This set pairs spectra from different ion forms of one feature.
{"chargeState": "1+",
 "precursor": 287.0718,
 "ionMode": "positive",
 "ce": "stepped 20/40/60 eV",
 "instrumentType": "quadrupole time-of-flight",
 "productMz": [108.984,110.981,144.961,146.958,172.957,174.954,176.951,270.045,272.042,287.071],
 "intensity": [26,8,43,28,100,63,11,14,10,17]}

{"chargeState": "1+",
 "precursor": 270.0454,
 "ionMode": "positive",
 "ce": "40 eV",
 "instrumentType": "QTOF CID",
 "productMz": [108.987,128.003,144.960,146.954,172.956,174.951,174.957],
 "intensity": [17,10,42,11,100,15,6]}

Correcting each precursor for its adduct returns 286.0645 from 287.0718 as [M+H]+, 286.0647 from 270.0454 as [M+H-NH3]+.
Which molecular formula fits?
C13H16Cl2N2O
Interpreted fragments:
from the [M+H]+ precursor, 270.045 C13H14Cl2NO+; 172.957 C7H3Cl2O+; 144.961 C6H3Cl2+; 108.984 C6H2Cl+
Can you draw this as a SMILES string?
O=C(c1cccc(Cl)c1Cl)N1CCC(CN)CC1
